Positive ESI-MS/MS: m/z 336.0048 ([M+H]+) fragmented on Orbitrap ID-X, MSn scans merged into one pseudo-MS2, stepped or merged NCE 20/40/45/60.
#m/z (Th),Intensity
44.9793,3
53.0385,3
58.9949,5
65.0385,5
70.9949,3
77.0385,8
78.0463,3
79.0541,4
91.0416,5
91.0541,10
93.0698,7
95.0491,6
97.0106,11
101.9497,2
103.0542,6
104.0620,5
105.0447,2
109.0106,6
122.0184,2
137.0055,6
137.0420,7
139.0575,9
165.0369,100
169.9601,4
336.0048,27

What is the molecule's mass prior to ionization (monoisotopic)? 334.9979. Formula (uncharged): C15H14BrNOS. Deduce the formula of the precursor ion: C15H15BrNOS+. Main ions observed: 165.0369 C9H9OS+; 139.0575 C8H11S+; 137.0420 C8H9S+; 137.0055 C7H5OS+; 109.0106 C6H5S+; 97.0106 C5H5S+; 91.0416 C6H5N+; 77.0385 C6H5+. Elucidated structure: O=C(Nc1ccc(Br)cc1)c1cc2c(s1)CCCC2.
